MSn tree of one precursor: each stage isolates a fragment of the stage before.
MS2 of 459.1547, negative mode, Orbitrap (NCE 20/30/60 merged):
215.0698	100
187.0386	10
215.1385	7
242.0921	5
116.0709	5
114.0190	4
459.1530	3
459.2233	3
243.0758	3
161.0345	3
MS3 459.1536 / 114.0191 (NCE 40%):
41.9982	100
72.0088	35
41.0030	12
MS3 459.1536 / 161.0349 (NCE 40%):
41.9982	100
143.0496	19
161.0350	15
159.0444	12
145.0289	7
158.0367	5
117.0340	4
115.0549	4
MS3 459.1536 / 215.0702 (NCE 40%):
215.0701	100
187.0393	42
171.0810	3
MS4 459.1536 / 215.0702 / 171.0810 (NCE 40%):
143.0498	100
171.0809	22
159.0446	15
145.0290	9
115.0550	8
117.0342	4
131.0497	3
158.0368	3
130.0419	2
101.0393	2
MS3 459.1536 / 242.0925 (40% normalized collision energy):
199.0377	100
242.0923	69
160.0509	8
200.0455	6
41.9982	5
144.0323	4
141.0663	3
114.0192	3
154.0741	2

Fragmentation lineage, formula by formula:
C26H23N2O6-, minus C22H19NO3 gives C4H4NO3-
C26H23N2O6-, minus C13H12N2O3 gives C13H11O3-, minus CO2 gives C12H11O-
ADDUCT: [M-H]-
FORMULA: C26H24N2O6
SMILES: O=C(COc1ccc2c3c(c(=O)oc2c1)CCCC3)NC(Cc1c[nH]c2ccccc12)C(=O)O
